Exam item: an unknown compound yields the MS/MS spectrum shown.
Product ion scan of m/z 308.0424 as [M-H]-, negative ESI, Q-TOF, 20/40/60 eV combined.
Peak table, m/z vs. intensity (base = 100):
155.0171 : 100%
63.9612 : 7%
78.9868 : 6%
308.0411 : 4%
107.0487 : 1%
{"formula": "C14H15NO3S2", "smiles": "CS(=O)(=O)c1ccccc1C(=O)NCCc1cccs1"}
